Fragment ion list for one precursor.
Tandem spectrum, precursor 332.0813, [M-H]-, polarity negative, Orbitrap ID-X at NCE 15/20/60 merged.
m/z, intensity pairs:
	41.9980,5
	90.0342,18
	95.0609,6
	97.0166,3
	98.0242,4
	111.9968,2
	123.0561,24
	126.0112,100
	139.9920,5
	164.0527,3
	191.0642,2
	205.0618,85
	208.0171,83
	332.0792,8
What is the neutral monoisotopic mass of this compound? 333.0880. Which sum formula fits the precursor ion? C16H15ClN3O3-. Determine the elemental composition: C16H16ClN3O3. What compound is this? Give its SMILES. CC(=NNC(=O)CCC(=O)Nc1ccccc1Cl)c1ccco1.
